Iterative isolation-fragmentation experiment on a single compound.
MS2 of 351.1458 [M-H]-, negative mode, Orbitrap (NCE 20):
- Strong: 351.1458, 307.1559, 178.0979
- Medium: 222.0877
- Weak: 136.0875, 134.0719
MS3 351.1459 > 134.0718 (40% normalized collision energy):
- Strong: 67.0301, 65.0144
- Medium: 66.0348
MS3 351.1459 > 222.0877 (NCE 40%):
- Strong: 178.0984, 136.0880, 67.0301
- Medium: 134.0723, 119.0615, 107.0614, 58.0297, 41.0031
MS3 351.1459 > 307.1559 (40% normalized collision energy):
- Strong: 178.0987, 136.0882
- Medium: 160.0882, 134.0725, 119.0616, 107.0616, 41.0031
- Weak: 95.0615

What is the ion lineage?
C19H19N4O3- -(C12H11NO3)-> C7H8N3-
C19H19N4O3- -(C9H7N)-> C10H12N3O3-
C19H19N4O3- -(CO2)-> C18H19N4O-
- Candidate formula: C19H20N4O3
- Structure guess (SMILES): CC1Cn2nc(C(=O)O)cc2CN1C(=O)CCc1c[nH]c2ccccc12
